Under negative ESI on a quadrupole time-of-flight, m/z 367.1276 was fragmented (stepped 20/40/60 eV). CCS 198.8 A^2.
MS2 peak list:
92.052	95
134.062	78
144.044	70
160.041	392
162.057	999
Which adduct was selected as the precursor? [M-H-H2O]-
Which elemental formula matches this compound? C21H20F2N2O3
Structure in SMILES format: O=C(C1CCCN1C(=O)c1ccccc1OC(F)F)N1CCc2ccccc21
What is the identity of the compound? 1-{1-[2-(difluoromethoxy)benzoyl]pyrrolidine-2-carbonyl}-2,3-dihydro-1H-indole
